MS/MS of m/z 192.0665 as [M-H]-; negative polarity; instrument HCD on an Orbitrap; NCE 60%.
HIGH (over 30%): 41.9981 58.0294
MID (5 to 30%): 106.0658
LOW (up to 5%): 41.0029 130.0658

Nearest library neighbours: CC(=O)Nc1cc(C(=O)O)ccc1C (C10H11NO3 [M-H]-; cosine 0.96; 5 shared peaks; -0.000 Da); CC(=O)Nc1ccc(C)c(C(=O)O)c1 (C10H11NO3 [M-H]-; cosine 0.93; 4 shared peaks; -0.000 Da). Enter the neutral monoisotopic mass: 193.0739. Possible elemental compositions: C8H13F2NS (+0.5 ppm), C10H11NO3 (-0.6 ppm), C5H12ClN5O (+3.8 ppm). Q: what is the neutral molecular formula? C10H11NO3. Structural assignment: CC(=O)Nc1cccc(C(=O)O)c1C. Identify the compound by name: 3-ACETAMIDO-2-METHYLBENZOIC ACID.
